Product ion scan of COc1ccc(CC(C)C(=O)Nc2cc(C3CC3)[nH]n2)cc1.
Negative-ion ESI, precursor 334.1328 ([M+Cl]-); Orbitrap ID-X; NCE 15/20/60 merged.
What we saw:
m/z RA annotation
122.0719 485 C6H8N3-
148.0511 101 C7H6N3O-
266.0834 47
298.1561 999 C17H20N3O2-
